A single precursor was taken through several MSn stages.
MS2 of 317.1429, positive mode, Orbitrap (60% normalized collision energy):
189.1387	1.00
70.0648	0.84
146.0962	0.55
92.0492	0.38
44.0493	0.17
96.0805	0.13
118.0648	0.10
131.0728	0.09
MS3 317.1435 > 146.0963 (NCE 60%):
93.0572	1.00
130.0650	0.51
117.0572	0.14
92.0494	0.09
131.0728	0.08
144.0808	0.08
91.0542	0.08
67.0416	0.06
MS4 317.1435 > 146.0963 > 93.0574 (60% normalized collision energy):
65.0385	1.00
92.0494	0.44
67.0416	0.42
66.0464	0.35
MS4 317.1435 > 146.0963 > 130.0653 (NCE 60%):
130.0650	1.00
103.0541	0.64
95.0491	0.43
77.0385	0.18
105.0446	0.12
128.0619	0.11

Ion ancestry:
C16H21N4OS+ -(C6H9N3OS)-> C10H12N+ -(C4H5)-> C6H7N+
C16H21N4OS+ -(C6H9N3OS)-> C10H12N+ -(CH4)-> C9H8N+
Ion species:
[M+H]+
Identify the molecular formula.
C16H20N4OS
Annotated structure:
O=C(CN1CCC(Cc2cccnc2)CC1)Nc1nccs1
